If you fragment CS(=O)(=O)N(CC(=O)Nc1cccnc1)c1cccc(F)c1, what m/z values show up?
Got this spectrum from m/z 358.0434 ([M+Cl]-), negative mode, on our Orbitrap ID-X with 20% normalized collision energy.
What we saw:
strong (>30%): 244.0881 [C13H11FN3O-] 322.0656 [C14H13FN3O3S-]
medium (5-30%): 78.9853 [CH3O2S-] 228.0126 242.0725 [C13H9FN3O-]
weak (<5%): 164.0509
